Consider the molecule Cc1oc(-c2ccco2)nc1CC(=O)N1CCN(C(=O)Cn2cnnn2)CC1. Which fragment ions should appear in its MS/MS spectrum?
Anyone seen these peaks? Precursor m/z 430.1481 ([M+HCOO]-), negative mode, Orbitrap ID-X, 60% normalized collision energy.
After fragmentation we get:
mass/charge         Relative intensity
162.0554            71.6
160.0399            8.5
134.0605            7.2
134.0242            11.5
109.0290            20.2
67.0184             23.9
44.9977             100.0
41.9981             13.6
